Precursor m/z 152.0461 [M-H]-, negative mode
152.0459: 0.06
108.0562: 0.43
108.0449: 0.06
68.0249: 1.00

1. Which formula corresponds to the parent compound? C6H7N3O2
2. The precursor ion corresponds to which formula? C6H6N3O2-
3. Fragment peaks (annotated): 108.0562 C5H6N3-; 68.0249 C2H2N3-
4. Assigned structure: O=C(O)C1(n2nccn2)CC1
5. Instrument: Orbitrap ID-X
6. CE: stepped or merged NCE 20/30/60
